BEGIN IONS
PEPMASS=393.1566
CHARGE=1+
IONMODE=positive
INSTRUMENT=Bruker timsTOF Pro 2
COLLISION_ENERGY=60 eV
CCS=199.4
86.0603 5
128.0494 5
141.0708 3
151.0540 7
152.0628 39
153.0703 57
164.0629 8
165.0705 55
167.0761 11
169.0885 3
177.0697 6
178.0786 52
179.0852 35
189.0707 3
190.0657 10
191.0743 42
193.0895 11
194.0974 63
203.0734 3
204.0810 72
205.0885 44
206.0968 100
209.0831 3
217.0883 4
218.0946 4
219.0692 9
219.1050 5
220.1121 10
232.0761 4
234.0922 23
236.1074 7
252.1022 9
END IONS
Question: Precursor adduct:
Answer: [M+H]+
Question: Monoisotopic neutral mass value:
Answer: 392.1485
Question: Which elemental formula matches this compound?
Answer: C21H20N4O4
Question: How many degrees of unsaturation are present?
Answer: 14
Question: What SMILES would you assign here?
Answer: Cc1c(C(=O)N2CCOCC2C(=O)O)nnn1-c1ccc(-c2ccccc2)cc1
Question: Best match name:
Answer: 4-(1-{[1,1'-biphenyl]-4-yl}-5-methyl-1H-1,2,3-triazole-4-carbonyl)morpholine-3-carboxylic acid
